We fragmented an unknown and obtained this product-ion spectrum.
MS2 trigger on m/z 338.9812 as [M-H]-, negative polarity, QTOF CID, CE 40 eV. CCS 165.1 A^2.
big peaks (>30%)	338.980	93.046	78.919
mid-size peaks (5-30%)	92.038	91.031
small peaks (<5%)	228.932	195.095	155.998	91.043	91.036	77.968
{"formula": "C13H13BrN2O2S", "smiles": "Cc1cc(C)c(S(=O)(=O)Nc2cccnc2)cc1Br"}
